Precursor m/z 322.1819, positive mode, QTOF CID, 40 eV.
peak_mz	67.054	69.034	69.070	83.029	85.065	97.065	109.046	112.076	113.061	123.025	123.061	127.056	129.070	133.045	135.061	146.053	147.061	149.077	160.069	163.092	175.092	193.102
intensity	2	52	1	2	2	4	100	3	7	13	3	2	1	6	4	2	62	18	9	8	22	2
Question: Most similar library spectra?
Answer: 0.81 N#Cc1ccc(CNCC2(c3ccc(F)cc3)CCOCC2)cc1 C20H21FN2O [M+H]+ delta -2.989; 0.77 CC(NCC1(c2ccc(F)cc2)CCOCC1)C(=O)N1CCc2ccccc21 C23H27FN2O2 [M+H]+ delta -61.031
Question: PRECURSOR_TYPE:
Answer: [M+H]+
Question: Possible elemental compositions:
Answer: C18H24FNO3 (+1.9 ppm), C13H28ClN5S (-2.4 ppm), C13H22F3N5O (-9.4 ppm); 22 CHNOPSFCl formulas within 10 ppm
Question: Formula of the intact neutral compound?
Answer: C18H24FNO3
Question: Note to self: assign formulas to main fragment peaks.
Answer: 175.092 C12H12F+, 149.077 C10H10F+, 147.061 C10H8F+, 109.046 C7H6F+, 69.034 C4H5O+
Question: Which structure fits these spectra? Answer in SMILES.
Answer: CC1OCCC1C(=O)NCC1(c2ccc(F)cc2)CCOCC1
